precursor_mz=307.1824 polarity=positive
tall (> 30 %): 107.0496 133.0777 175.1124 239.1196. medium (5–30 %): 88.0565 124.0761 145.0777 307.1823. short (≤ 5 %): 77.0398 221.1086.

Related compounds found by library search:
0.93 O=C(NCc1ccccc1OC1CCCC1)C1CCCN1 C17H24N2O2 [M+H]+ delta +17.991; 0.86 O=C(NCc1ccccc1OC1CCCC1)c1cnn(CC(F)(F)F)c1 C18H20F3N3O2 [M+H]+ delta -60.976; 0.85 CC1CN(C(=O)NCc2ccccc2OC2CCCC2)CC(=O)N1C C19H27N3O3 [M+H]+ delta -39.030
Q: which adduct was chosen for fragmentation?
[M+H]+
Possible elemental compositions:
C17H23FN2O2 (+2.5 ppm), C16H28ClFO2 (-3.5 ppm), C9H22N8O4 (-4.2 ppm); 17 CHNOPSFCl formulas within 10 ppm
Based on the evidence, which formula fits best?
C17H23FN2O2
Formula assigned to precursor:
C17H24FN2O2+
Determine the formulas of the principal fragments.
239.1196 C12H16FN2O2+, 145.0777 C6H10FN2O+, 133.0777 C5H10FN2O+, 124.0761 C7H10NO+, 107.0496 C7H7O+, 88.0565 C4H7FN+
Degree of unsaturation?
7
Predicted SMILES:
C(NC(=O)C1CC(F)CN1)c1ccccc1OC1CCCC1
Instrument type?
Bruker timsTOF Pro 2
Energy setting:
20 eV
CCS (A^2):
178.1
